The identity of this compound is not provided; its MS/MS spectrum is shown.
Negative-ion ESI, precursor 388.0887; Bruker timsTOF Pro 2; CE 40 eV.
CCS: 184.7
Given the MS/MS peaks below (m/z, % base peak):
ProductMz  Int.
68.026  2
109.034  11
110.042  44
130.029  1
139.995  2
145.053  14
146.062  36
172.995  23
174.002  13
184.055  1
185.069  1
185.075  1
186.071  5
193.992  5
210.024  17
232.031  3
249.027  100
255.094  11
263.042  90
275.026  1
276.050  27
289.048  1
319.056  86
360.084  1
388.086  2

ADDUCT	[M-H]-
NEUTRAL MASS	389.0958
FORMULA	C17H16FN5O3S
SMILES	O=C(NCCn1ccnn1)c1cccc(S(=O)(=O)Nc2ccc(F)cc2)c1
